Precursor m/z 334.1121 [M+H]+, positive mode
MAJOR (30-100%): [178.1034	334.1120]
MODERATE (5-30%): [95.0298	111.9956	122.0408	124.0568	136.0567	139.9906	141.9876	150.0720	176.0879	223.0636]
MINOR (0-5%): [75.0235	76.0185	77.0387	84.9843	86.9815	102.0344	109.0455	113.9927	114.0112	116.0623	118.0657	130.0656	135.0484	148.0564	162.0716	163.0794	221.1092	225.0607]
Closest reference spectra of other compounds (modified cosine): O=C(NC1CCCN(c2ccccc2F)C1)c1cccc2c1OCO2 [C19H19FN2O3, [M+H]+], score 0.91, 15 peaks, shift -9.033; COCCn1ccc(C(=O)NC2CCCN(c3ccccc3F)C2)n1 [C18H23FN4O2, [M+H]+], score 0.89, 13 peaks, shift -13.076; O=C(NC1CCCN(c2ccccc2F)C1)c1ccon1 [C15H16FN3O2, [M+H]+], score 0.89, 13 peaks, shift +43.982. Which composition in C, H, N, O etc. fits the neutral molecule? C17H17ClFN3O. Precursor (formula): C17H18ClFN3O+. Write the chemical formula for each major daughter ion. 178.1034 C11H13FN+, 139.9906 C6H3ClNO+, 122.0408 C7H5FN+. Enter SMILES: O=C(NC1CCCN(c2ccccc2F)C1)c1ccncc1Cl. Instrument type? Bruker timsTOF Pro 2. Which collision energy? stepped 20/40/60 eV. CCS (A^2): 180.6.
